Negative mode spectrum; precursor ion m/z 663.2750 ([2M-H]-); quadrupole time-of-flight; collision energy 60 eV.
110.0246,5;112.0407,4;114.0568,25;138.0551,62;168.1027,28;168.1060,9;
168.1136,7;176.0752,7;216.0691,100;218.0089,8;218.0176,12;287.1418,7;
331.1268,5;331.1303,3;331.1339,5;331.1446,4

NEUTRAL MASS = 332.1406
FORMULA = C14H24N2O5S
FRAGMENTS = 216.0691 C9H14NO3S-, 176.0752 C7H14NO2S-, 138.0551 C7H8NO2-, 114.0568 C5H8NO2-, 112.0407 C5H6NO2-, 110.0246 C5H4NO2-
GROUPS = carboxylic acid; amide; sulfonamide; pyrrolidine
SMILES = CC1CCC(NS(=O)(=O)CC(=O)N2CCCC2C(=O)O)CC1
NAME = 1-{2-[(4-methylcyclohexyl)sulfamoyl]acetyl}pyrrolidine-2-carboxylic acid
